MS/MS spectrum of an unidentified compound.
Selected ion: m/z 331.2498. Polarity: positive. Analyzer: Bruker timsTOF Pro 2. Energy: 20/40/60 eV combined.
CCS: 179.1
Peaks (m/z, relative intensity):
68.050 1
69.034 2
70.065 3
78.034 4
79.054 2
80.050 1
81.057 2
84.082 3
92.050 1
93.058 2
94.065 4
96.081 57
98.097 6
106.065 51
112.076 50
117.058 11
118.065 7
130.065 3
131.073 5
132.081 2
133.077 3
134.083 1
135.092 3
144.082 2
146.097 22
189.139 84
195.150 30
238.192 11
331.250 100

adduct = [M+H]+
neutral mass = 330.2420
fragments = 189.139 C12H17N2+, 106.065 C7H8N+, 96.081 C6H10N+
formula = C19H30N4O
smiles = CN(CCN1CCCC1=O)C1CCN(CCc2ccccn2)CC1
